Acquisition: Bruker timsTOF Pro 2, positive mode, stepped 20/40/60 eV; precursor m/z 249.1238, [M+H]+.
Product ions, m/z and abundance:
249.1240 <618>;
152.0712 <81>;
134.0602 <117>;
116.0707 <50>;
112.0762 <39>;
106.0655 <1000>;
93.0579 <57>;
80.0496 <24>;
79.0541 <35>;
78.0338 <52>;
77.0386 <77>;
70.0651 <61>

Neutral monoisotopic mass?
248.1161
Precursor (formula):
C13H17N2O3+
Top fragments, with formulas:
152.0712 C8H10NO2+, 134.0602 C8H8NO+, 106.0655 C7H8N+
Give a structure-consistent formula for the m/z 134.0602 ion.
C8H8NO+
m/z 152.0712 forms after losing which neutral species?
C5H7NO
Diagnostic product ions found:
70.0651 = pyrrolinium (proline/pyrrolidine immonium)
Determine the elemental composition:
C13H16N2O3
Sum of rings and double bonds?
7
Identify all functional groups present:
carboxylic acid; amide; pyridine; pyrrolidine
Output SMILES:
C1(C(=O)O)CCCN1C(=O)CCc1ccncc1
